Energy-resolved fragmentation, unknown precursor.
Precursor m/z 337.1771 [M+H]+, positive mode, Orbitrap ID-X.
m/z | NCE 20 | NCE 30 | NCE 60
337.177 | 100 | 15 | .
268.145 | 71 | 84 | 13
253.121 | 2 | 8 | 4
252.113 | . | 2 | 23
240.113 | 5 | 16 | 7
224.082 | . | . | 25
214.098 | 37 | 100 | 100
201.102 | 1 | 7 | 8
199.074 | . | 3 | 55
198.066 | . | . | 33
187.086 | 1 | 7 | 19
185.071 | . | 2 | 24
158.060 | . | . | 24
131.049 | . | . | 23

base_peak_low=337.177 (C18H21N6O+); base_peak_high=214.098 (C12H12N3O+)
fragments: 268.145 C16H18N3O+, 252.113 C15H14N3O+, 240.113 C14H14N3O+, 224.082 C13H10N3O+, 214.098 C12H12N3O+, 198.066 C11H8N3O+, 187.086 C11H11N2O+, 185.071 C11H9N2O+
formula: C18H20N6O
smiles: COc1ccccc1-c1ccc(N2CCC(n3ccnn3)CC2)nn1
